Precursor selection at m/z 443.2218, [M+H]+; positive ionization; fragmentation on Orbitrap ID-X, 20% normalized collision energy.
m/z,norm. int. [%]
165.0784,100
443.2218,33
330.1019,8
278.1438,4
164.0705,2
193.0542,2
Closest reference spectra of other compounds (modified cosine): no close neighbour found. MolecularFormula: C22H30N6O2S. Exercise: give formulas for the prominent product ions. 330.1019 C15H16N5O2S+; 278.1438 C13H20N5S+; 165.0784 C9H11NO2+. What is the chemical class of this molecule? Aryl thioethers. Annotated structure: CN(C)c1cc2c(cc1Sc1nc3c(N)nccc3n1CCNCC(C)(C)C)OCO2.
